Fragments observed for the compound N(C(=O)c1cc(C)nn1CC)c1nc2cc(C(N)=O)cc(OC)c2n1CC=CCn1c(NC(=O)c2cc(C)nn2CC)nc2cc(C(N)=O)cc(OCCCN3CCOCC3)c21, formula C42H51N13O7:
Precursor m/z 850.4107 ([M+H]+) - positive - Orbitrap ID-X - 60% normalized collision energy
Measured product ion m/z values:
56.049 (int. 5) <C3H6N+>
70.065 (int. 6) <C4H8N+>
83.060 (int. 4)
94.065 (int. 3) <C6H8N+>
96.080 (int. 3) <C6H10N+>
98.060 (int. 30) <C5H8NO+>
100.076 (int. 50) <C5H10NO+>
109.040 (int. 24)
109.076 (int. 3) <C6H9N2+>
111.091 (int. 10) <C6H11N2+>
126.091 (int. 9) <C7H12NO+>
127.050 (int. 54)
128.107 (int. 81) <C7H14NO+>
137.071 (int. 100) <C7H9N2O+>
242.093 (int. 3)
243.088 (int. 3)
